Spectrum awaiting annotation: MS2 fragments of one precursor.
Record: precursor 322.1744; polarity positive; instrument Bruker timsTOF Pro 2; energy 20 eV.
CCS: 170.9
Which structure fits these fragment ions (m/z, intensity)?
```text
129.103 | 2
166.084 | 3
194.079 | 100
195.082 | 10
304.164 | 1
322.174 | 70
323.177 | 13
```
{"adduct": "[M+H]+", "formula": "C14H22F3N3O2", "smiles": "C1CCNC(=O)C(NC(=O)C2CCN(CC(F)(F)F)CC2)C1"}
